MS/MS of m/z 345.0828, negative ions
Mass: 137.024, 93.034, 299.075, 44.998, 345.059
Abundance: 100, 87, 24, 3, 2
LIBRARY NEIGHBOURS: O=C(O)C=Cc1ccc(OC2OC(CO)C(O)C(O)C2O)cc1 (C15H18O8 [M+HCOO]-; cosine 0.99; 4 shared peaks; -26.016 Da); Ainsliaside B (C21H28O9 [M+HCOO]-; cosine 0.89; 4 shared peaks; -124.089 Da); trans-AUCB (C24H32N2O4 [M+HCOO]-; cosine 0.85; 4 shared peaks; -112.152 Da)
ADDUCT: [M+HCOO]-
FORMULA: C13H16O8
FRAGMENTS: 137.024 C7H5O3-; 93.034 C6H5O-
CLASS: Organic oxygen compounds > Organooxygen compounds > Carbohydrates and carbohydrate conjugates
NP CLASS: Shikimates and Phenylpropanoids; Phenolic acids (C6-C1); Simple phenolic acids
SMILES: O=C(O)c1ccc(OC2OC(CO)C(O)C(O)C2O)cc1
NAME: 4-(beta-D-glucosyloxy)benzoic acid
INSTRUMENT: Orbitrap ID-X
COLLISION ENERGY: stepped or merged NCE 15/20/60
